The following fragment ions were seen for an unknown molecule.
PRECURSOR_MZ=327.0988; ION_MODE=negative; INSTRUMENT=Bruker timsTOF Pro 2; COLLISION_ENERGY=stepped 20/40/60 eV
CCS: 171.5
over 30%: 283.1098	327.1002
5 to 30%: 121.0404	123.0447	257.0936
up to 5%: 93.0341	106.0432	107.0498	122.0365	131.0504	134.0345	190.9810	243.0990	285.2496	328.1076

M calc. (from [M-H]-): 327.0988 + 1.0073 = 328.1061 Da
Against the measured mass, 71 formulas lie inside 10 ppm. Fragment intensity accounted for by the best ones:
C17H16N2O5 +0.5 ppm, 97%
C10H16N8O3S -1.6 ppm, 98%
C12H17ClN6O3 +3.1 ppm, 97%
Tie-break: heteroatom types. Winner C17H16N2O5 (+0.5 ppm, RDBE 11); runner-up C10H16N8O3S needs more element kinds.
Proposed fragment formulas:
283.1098 C16H15N2O3-, loss of carbon dioxide (CO2)
257.0936 C14H13N2O3-, loss of C3H2O2
123.0447 C7H7O2-, loss of C10H8N2O3
121.0404 C6H5N2O-, loss of C11H10O4
Annotated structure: 5-{[2-(2,3-dihydro-1,4-benzodioxin-6-yl)ethyl]carbamoyl}pyridine-2-carboxylic acid (C17H16N2O5), c1cc(C(=O)O)ncc1C(=O)NCCc1ccc2c(c1)OCCO2
